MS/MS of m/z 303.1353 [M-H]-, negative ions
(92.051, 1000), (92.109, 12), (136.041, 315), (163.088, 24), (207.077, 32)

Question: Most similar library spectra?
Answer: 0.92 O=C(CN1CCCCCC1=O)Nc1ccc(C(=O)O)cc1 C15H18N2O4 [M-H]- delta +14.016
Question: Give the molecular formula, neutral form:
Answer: C16H20N2O4
Question: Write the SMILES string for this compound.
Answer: CC(NC(=O)C1CCCC1)C(=O)Nc1ccc(C(=O)O)cc1
Question: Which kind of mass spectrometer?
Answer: Bruker timsTOF Pro 2
Question: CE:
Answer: 40 eV
Question: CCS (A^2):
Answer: 179.8
